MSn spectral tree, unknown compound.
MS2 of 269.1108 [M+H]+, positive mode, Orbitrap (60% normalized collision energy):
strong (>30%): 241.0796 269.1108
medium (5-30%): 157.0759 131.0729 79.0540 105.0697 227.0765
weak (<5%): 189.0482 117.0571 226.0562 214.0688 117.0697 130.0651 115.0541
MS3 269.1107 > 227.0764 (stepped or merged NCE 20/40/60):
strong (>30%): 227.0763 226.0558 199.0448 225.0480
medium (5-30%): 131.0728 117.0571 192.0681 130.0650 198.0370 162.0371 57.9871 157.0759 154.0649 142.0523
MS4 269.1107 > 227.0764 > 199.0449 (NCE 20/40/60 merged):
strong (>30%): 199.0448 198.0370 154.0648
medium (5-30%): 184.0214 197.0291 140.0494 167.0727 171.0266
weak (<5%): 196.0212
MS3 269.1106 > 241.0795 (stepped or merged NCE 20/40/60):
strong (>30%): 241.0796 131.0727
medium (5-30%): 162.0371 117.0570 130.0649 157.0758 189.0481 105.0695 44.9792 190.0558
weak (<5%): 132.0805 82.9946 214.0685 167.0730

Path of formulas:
C16H17N2S+ -(C2H4N)-> C14H13NS+ -(C2H4)-> C12H9NS+
C16H17N2S+ -(C2H4)-> C14H13N2S+
{"formula": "C16H16N2S", "smiles": "c1cc(-c2cn3c4c(sc3n2)CCCC4)ccc1C", "name": "Pifithrin-Beta"}
